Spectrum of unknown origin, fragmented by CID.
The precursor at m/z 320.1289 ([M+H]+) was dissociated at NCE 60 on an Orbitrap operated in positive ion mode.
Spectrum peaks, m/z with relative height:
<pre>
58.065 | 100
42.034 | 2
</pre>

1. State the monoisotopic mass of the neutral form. 319.1218
2. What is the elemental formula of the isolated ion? C15H21F3NOS+
3. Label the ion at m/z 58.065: C3H8N+
4. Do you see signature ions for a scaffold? 58.065 = dimethyliminium
5. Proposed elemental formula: C15H20F3NOS
6. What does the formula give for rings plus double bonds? 5
7. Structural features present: alcohol, tertiary amine, thioether, benzene ring, trifluoromethyl
8. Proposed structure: CN(C)CC1CSCCC1(O)c1ccc(C(F)(F)F)cc1
